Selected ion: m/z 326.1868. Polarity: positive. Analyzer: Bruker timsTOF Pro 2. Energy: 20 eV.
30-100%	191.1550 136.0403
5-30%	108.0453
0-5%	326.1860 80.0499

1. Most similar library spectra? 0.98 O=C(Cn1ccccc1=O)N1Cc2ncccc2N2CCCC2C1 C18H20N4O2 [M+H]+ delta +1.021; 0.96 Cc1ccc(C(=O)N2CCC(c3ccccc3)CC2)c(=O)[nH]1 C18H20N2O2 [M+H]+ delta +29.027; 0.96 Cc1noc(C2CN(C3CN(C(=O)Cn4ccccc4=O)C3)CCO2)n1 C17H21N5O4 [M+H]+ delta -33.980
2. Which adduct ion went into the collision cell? [M+H]+
3. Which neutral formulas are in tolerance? C19H23N3O2 (+1.5 ppm), C9H24FN9OS (-4.1 ppm), C18H28ClNO2 (-4.1 ppm), C14H23F4N3O (+5.5 ppm); 27 CHNOPSFCl formulas within 10 ppm
4. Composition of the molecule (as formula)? C19H23N3O2
5. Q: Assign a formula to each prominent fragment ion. 191.1550 C12H19N2+, 136.0403 C7H6NO2+, 108.0453 C6H6NO+
6. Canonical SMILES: C1CN(C(=O)Cn2ccccc2=O)CCN1c1cccc(C)c1C
